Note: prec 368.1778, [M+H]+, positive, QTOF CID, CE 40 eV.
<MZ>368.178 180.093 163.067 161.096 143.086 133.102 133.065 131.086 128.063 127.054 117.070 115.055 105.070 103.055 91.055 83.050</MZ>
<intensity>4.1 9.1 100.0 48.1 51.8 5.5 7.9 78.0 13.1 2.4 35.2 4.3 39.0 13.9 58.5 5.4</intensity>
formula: C21H22FN3O2
smiles: O=C(NCc1nc2cc(F)ccc2n1C)C1(c2ccccc2)CCOCC1
name: N-[(5-fluoro-1-methyl-1H-1,3-benzodiazol-2-yl)methyl]-4-phenyloxane-4-carboxamide
